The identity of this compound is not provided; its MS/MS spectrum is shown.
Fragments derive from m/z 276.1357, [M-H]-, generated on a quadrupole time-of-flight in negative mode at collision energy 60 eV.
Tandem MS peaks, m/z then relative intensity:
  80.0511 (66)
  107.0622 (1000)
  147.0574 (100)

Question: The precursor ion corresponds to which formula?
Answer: C14H18N3O3-
Question: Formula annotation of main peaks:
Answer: 147.0574 C8H7N2O-, 107.0622 C6H7N2-, 80.0511 C5H6N-
Question: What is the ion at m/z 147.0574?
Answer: C8H7N2O-
Question: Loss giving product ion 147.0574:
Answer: C6H11NO2
Question: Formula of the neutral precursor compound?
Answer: C14H19N3O3
Question: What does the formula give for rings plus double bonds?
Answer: 7
Question: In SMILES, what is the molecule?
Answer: Cc1ccc(NC(=O)CN2CCCCC(O)C2=O)cn1
